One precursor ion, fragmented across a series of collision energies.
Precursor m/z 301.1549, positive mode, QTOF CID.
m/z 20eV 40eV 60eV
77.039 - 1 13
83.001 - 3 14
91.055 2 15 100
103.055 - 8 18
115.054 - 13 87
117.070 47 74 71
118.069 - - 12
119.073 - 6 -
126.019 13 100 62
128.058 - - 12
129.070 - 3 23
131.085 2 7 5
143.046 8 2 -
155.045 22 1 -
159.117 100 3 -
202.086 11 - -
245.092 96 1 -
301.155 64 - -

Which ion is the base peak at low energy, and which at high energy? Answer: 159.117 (C12H15+) and 91.055 (C7H7+), respectively.
1. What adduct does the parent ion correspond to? [M+H]+
2. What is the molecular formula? C17H20N2O3
3. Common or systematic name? 5-(2,2-dimethyl-4-phenylpyrrolidine-1-carbonyl)-3-methoxy-1,2-oxazole
4. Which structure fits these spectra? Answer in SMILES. COc1cc(C(=O)N2CC(c3ccccc3)CC2(C)C)on1
